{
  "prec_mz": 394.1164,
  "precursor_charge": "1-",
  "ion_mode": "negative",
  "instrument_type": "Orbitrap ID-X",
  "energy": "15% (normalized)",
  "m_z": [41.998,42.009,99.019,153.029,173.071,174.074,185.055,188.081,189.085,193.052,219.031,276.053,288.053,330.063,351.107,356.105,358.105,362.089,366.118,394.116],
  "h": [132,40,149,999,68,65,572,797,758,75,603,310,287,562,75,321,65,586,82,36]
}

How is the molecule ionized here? [M-H]-. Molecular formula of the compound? C18H22ClN3O5. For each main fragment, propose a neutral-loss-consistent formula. 362.089 C17H17ClN3O4-; 330.063 C16H13ClN3O3-; 288.053 C14H11ClN3O2-; 276.053 C13H11ClN3O2-; 185.055 C7H9N2O4-; 153.029 C6H5N2O3-; 99.019 C3H3N2O2-; 41.998 CNO-. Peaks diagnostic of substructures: 41.998 = cyanate. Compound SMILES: COC(=O)CCC(NC(=O)NCCc1c[nH]c2ccc(Cl)cc12)C(=O)OC.
